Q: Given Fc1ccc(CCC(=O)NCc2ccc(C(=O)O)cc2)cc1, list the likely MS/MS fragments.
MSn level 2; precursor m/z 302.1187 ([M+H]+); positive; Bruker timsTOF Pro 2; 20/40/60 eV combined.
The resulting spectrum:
<5%: [79.055 123.061 134.060 152.072 284.108]
5-30%: [77.039 109.045]
>30%: [107.049 135.044 302.119]
Ion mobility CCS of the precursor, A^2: 174.0
